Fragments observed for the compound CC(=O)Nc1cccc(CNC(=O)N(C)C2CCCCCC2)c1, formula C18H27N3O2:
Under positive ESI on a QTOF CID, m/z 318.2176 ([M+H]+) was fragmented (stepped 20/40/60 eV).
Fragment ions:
ABUNDANT (>30%): 106.0661,148.0765,165.1030,222.1242
LESS ABUNDANT (5-30%): 97.1020,128.1443,191.0820,318.2189
LOW ABUNDANCE (<5%): 77.0399,79.0555,107.0500
CCS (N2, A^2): 175.7
